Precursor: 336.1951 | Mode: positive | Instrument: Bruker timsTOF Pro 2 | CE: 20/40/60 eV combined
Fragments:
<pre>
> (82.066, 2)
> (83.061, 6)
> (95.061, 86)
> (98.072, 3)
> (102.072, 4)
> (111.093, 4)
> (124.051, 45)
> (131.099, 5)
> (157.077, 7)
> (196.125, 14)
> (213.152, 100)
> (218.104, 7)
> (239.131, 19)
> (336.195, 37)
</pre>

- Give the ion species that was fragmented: [M+H]+
- Theoretical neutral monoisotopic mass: 335.1870
- Possible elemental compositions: C17H25F4NO (+1.8 ppm), C15H22FN7O (+2.5 ppm), C9H24F3N7O3 (-4.3 ppm); 27 CHNOPSFCl formulas within 10 ppm
- Give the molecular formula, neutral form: C15H22FN7O
- Major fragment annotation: 239.131 C11H16FN4O+; 218.104 C10H12N5O+; 213.152 C10H18FN4+; 196.125 C10H15FN3+; 157.077 C7H10FN2O+; 131.099 C6H12FN2+; 124.051 C5H6N3O+; 83.061 C4H7N2+
- Top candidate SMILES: c1cnn(C)c1NC(=O)NCC1CC(F)CN1Cc1nccn1C
